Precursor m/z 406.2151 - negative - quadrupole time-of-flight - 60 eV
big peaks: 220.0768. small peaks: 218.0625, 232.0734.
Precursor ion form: [M-H]-
Which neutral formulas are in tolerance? C21H36ClF2NS (-0.3 ppm), C24H29N3O3 (+3.6 ppm), C21H33N3O3S (-4.6 ppm), C15H32F3N3O6 (-4.8 ppm), C16H28F3N7O2 (-8.1 ppm); 63 CHNOPSFCl formulas within 10 ppm
Deduce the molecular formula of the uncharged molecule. C24H29N3O3
Product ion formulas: 220.0768 C15H10NO-
Which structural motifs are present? amide, alcohol, methoxy, tertiary amine, benzene ring, indole, piperidine
Which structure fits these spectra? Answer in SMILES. COc1ccc(C(CNC(=O)CN2CCCC(O)C2)c2c[nH]c3ccccc23)cc1
